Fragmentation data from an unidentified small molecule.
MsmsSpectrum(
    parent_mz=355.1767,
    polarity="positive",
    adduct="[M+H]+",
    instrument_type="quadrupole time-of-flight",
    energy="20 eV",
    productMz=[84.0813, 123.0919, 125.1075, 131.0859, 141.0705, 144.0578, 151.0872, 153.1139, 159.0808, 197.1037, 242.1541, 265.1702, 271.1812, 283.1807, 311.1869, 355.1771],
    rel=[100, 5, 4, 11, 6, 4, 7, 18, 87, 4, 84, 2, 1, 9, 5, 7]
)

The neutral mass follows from [M+H]+ as 355.1767 - 1.0073 = 354.1694 Da.
Formula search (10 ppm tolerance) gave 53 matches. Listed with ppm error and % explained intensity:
C19H22N4O3 +0.7 ppm, 100%
C16H23FN4O4 -2.6 ppm, 97%
C13H23N8O2P +3.6 ppm, 99%
C12H19FN10O2 +5.0 ppm, 99%
We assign C19H22N4O3, which fits the MS/MS peaks best (+0.7 ppm; RDBE = 11).
Given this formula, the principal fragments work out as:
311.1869 C18H23N4O+, loss of carbon dioxide (CO2)
242.1541 C16H20NO+, loss of C3H3N3O2
159.0808 C11H11O+, loss of C8H12N4O2
153.1139 C7H13N4+, loss of C12H10O3
141.0705 C11H9+, loss of C8H14N4O3
131.0859 C10H11+, loss of C9H12N4O3
84.0813 C5H10N+, loss of C14H13N3O3; tetrahydropyridinium (piperidine type)
Assigned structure Cc1cccc(C2CC2C(=O)N2CCCC(n3cc(C(=O)O)nn3)C2)c1; molecular formula C19H22N4O3.
